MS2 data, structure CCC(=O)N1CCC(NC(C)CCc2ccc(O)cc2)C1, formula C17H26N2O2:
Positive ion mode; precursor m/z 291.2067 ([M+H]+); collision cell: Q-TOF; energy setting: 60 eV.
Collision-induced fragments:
strong (>30%): 77.0386 107.0495
medium (5-30%): 70.0651 79.0543 87.0914
